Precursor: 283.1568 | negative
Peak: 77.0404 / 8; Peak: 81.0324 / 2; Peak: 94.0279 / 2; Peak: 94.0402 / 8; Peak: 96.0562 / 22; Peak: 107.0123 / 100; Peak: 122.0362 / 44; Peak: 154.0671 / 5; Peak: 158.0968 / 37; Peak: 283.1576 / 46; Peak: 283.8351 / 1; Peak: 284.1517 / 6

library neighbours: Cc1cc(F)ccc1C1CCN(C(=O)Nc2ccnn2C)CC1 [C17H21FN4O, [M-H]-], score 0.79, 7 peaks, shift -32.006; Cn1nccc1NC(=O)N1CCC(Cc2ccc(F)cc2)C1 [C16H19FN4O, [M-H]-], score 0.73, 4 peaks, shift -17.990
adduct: [M-H]-
neutral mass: 284.1637
candidate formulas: C16H20N4O (+1.3 ppm), C16H28S2 (+2.9 ppm), C8H24N6O3S (+3.6 ppm), C11H26FN2O3P (-8.6 ppm), C10H25ClN4O3 (+9.0 ppm); 17 CHNOPSFCl formulas within 10 ppm
formula: C16H20N4O
rdbe: 9
smiles: c1ccccc1C1CCN(C(=O)Nc2ccnn2C)CC1
instrument: Bruker timsTOF Pro 2
collision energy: 40 eV
ccs: 175.8
